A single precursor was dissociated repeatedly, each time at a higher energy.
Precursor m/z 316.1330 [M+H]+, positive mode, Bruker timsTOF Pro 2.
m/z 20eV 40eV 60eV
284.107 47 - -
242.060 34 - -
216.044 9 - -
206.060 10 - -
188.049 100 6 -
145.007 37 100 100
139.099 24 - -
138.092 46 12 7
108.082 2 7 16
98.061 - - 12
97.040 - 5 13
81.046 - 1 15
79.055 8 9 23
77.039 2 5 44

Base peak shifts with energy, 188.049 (C6H10N3O2S+) first, then 145.007 (C4H5N2O2S+) at the top of the ramp.
{"fragments": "284.107 C12H18N3O3S+, 242.060 C9H12N3O3S+, 206.060 C6H12N3O3S+, 188.049 C6H10N3O2S+, 145.007 C4H5N2O2S+, 139.099 C8H13NO+, 138.092 C8H12NO+, 108.082 C7H10N+", "formula": "C13H21N3O4S", "smiles": "COC1CCC2OCCN(S(=O)(=O)c3cnn(C)c3)C2C1", "name": "6-methoxy-4-[(1-methyl-1H-pyrazol-4-yl)sulfonyl]-octahydro-2H-1,4-benzoxazine"}
